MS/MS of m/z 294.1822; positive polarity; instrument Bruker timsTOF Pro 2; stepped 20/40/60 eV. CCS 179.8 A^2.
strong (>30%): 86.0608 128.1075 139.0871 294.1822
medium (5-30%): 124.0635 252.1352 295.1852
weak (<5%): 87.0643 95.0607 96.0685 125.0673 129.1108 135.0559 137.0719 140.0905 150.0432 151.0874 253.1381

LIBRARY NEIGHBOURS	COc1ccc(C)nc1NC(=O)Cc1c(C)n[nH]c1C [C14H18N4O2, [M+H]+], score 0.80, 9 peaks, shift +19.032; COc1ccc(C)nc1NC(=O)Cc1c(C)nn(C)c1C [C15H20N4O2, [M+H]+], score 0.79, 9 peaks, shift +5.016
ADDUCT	[M+H]+
FORMULA	C15H23N3O3
FRAGMENTS	139.0871 C7H11N2O+, 128.1075 C7H14NO+, 86.0608 C4H8NO+
NAME	N-(2-methoxy-5-methylpyridin-3-yl)-4-(propan-2-yl)morpholine-2-carboxamide
SMILES	COc1ncc(C)cc1NC(=O)C1CN(C(C)C)CCO1
